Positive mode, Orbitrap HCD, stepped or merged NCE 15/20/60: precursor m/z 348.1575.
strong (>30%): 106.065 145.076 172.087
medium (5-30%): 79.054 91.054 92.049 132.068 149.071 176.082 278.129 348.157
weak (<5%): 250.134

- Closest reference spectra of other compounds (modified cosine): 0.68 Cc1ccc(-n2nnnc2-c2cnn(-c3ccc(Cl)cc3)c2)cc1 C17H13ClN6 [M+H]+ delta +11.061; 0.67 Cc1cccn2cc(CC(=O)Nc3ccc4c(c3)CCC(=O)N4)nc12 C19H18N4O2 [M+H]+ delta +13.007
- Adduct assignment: [M+H]+
- Give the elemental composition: C18H17N7O
- Any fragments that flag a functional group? 91.054 = benzyl/tropylium
- What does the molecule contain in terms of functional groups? amide, benzene ring, imidazole
- Resolved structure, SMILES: O=C(NCCc1nc2ccccc2[nH]1)C(c1ccccc1)n1cnnn1
